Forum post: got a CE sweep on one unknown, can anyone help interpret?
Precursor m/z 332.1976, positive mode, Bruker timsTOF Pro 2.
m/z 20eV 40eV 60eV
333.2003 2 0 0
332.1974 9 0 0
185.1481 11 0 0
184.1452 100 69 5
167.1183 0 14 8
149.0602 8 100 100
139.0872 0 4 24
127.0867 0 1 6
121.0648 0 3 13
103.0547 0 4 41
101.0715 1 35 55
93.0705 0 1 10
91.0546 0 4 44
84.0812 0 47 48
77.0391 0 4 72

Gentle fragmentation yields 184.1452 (C9H18N3O+) as the main ion, while stronger fragmentation makes 149.0602 (C9H9O2+) the main ion.
{"adduct": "[M+H]+", "formula": "C18H25N3O3", "smiles": "CCc1ccc(O)c(C(=O)N2CCC(N3CCCNC3=O)CC2)c1", "name": "1-[1-(5-ethyl-2-hydroxybenzoyl)piperidin-4-yl]-1,3-diazinan-2-one"}
